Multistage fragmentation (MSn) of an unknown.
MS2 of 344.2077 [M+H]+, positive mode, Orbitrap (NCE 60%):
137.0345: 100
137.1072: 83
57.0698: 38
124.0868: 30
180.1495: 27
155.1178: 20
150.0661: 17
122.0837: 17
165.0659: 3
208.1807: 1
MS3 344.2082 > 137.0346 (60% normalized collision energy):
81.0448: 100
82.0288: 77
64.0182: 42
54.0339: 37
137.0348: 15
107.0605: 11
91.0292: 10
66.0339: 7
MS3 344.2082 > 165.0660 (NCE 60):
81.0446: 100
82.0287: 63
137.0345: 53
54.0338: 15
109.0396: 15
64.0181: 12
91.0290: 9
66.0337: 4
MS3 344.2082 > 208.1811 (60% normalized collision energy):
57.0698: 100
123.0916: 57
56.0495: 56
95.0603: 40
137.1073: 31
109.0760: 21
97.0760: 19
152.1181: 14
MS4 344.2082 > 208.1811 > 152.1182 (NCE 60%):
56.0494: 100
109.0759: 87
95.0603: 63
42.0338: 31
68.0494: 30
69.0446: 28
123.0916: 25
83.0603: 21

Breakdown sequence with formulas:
C18H26N5O2+ -(C12H21N3)-> C6H5N2O2+
C18H26N5O2+ -(C10H17N3)-> C8H9N2O2+
formula: C18H25N5O2
smiles: CCOc1ncccc1NC(=O)N1CCn2nc(C(C)(C)C)cc2C1
